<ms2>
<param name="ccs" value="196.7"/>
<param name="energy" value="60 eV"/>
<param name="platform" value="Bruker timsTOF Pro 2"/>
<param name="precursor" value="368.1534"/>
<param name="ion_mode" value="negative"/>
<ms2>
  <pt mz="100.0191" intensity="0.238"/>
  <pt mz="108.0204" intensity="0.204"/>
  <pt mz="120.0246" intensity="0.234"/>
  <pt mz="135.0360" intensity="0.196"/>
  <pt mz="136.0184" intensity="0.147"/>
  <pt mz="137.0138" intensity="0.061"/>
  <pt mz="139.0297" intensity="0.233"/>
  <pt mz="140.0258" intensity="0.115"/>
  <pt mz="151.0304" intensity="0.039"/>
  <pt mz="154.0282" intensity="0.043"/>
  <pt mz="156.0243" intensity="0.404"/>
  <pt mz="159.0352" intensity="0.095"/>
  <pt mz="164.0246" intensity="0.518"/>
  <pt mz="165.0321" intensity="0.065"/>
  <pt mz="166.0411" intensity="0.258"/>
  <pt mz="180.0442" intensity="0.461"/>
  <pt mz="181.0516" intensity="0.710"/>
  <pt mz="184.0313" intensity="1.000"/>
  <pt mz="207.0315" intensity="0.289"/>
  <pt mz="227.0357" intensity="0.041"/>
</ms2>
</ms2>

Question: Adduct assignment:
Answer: [M-H]-
Question: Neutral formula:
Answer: C19H20FN5O2
Question: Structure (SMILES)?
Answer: c1cc(-n2ccc(NC(=O)N3CCOC(C)(C4CC4)C3)n2)c(F)cc1C#N
Question: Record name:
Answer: N-[1-(4-cyano-2-fluorophenyl)-1H-pyrazol-3-yl]-2-cyclopropyl-2-methylmorpholine-4-carboxamide
